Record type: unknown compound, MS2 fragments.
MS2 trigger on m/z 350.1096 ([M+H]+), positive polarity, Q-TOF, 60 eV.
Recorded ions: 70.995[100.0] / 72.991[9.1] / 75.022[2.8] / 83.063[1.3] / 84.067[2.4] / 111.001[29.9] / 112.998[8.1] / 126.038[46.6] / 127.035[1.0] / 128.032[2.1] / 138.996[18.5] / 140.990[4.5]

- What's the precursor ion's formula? C17H21ClN3OS+
- Neutral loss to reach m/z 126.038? C11H13ClN2O
- Candidate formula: C17H20ClN3OS
- Name: 1-(3-chlorobenzoyl)-4-[(2-ethyl-1,3-thiazol-4-yl)methyl]piperazine
- Structure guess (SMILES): CCc1nc(CN2CCN(C(=O)c3cccc(Cl)c3)CC2)cs1
